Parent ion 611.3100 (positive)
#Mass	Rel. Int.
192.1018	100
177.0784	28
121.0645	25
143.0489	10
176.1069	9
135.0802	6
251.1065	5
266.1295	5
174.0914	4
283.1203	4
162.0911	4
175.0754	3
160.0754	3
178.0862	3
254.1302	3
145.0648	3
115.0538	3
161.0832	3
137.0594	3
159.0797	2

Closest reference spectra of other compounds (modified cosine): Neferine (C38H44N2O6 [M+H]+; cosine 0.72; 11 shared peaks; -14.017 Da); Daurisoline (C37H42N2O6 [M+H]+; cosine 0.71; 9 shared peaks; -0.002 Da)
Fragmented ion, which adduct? [M+H]+
Neutral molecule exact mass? 610.3043
Formula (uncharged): C37H42N2O6
Top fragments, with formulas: 266.1295 C18H18O2+; 251.1065 C17H15O2+; 192.1018 C11H14NO2+; 177.0784 C10H11NO2+; 176.1069 C11H14NO+; 143.0489 C10H7O+; 135.0802 C9H11O+; 121.0645 C8H9O+
Are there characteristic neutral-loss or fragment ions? 121.0645 = methoxybenzyl
Which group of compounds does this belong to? Organoheterocyclic compounds > Isoquinolines and derivatives > Benzylisoquinolines
Inferred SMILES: COc1ccc(CC2c3cc(Oc4cc(CC5c6cc(O)c(OC)cc6CCN5C)ccc4O)c(OC)cc3CCN2C)cc1
Compound: Isoliensinine
Which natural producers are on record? Nelumbo nucifera
Instrument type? Orbitrap ID-X
Energy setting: 60% (normalized)
